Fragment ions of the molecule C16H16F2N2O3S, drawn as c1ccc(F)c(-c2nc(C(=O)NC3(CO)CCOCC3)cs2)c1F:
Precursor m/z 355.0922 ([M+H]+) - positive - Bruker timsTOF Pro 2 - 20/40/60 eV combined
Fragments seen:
#m/z  Intensity  Ion
97.0659  3  C6H9O+
152.0314  9
196.0034  14
223.0146  2
223.9985  100  C10H4F2NOS+
241.0246  72  C10H7F2N2OS+
242.0088  5
337.0827  3  C16H15F2N2O2S+
355.0933  7  C16H17F2N2O3S+
